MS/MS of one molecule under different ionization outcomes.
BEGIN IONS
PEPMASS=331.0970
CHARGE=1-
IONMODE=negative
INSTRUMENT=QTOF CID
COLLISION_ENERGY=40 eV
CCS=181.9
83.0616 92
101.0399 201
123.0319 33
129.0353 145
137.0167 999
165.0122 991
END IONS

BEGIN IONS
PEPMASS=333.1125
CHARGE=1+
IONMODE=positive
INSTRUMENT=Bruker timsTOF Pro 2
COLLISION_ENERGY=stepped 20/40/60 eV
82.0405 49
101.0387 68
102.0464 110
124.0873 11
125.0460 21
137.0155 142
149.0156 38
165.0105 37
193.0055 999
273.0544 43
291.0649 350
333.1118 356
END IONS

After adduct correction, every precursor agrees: 332.1043 from 331.0970 as [M-H]-, 332.1052 from 333.1125 as [M+H]+.
MolecularFormula: C16H17ClN4O2. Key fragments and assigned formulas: from the [M-H]- precursor, 165.0122 C9H6ClO-, 137.0167 C8H6Cl-, 129.0353 C9H5O-, 123.0319 C4H3N4O-, 101.0399 C8H5-. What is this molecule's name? 5-chloro-3-methyl-N-{[4-(propan-2-yl)-4H-1,2,4-triazol-3-yl]methyl}-1-benzofuran-2-carboxamide. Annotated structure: c12ccc(Cl)cc1c(C)c(C(=O)NCc1nncn1C(C)C)o2.
